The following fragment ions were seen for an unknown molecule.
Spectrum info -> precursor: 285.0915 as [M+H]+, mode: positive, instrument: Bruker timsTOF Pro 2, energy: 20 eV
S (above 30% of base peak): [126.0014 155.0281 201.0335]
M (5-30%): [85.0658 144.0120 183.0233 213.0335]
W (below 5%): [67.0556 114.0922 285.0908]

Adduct [M+H]+ -> M = 285.0915 - 1.0073 = 284.0842 Da
Against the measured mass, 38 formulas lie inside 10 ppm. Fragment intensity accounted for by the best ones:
C10H10F2N6O2 +3.1 ppm, 53%
C12H16N2O4S +4.0 ppm, 96%
C11H18ClFO5 +5.4 ppm, 65%
C7H14F2N6O2S -8.7 ppm, 49%
Result: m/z 126.0014 explained (C5H4NOS+, C12H16N2O4S); not explained (C11H18ClFO5).
Fragment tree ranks C12H16N2O4S first (+4.0 ppm, RDBE 6).
Observed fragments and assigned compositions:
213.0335 C8H9N2O3S+, loss of C4H8O
201.0335 C7H9N2O3S+, loss of C5H8O
183.0233 C7H7N2O2S+, loss of C5H10O2
155.0281 C6H7N2OS+, loss of C6H10O3
126.0014 C5H4NOS+, loss of C7H13NO3
114.0922 C6H12NO+, loss of C6H5NO3S
85.0658 C5H9O+, loss of C7H8N2O3S
Substructures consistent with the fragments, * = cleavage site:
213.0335 *C(*)N(CC(=O)O)C(=O)c1csc(C)n1
201.0335 *N(CC(=O)O)C(=O)c1csc(C)n1
183.0233 *C(=O)CN(*)C(=O)c1csc(C)n1
155.0281 *CN(*)C(=O)c1csc(C)n1
Everything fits 2-[1-(2-methyl-1,3-thiazol-4-yl)-N-(oxan-4-yl)formamido]acetic acid, C12H16N2O4S, SMILES Cc1nc(C(=O)N(CC(=O)O)C2CCOCC2)cs1.
